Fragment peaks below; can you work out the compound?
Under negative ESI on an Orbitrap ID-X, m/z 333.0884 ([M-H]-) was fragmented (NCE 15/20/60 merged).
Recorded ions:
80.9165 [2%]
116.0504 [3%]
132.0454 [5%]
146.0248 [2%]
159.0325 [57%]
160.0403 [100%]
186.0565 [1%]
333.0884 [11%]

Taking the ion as [M-H]-, the neutral mass is 333.0884 + 1.0073 = 334.0957 Da.
My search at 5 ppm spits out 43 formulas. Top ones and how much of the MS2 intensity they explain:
C19H14N2O4 +1.0 ppm, 98%
C12H14N8O2S -1.1 ppm, 99%
C9H12F2N8O4 +2.2 ppm, 99%
C11H18N4O6S +2.9 ppm, 99%
C14H15ClN6O2 +3.5 ppm, 99%
Equal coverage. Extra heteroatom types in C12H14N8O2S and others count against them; C19H14N2O4 stands (+1.0 ppm, RDBE 14).
Subformula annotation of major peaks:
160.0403 C9H6NO2-, loss of C10H7NO2
159.0325 C9H5NO2-, loss of C10H8NO2
132.0454 C8H6NO-, loss of C11H7NO3
116.0504 C8H6N-, loss of C11H7NO4
Fragmentation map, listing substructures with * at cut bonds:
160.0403 *C(*)N1C(=O)c2ccccc2C1=O
159.0325 *C(*)N1C(=O)c2ccccc2C1=O
116.0504 *c1c[nH]c2ccccc12
Assigned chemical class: Organoheterocyclic compounds > Indoles and derivatives > Indolyl carboxylic acids and derivatives
The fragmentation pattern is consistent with O=C(O)C(Cc1c[nH]c2ccccc12)N1C(=O)c2ccccc2C1=O, formula C19H14N2O4.
